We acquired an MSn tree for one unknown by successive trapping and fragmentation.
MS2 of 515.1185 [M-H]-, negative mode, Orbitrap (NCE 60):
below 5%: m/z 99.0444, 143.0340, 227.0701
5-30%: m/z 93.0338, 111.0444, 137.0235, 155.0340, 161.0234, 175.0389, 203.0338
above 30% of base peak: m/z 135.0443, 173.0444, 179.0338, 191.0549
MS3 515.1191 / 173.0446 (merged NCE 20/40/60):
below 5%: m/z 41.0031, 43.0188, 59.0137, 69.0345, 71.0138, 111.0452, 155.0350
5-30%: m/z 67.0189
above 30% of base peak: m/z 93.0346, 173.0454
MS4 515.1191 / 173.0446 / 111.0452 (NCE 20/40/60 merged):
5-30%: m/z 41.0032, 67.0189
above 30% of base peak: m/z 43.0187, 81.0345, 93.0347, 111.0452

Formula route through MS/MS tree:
C25H23O12-, minus C18H14O7 gives C7H9O5-, minus CH2O3 gives C6H7O2-
FORMULA: C25H24O12
NAME: 1,4-Dicaffeoylquinic acid
SMILES: O=C(C=Cc1ccc(O)c(O)c1)OC1C(O)CC(OC(=O)C=Cc2ccc(O)c(O)c2)(C(=O)O)CC1O
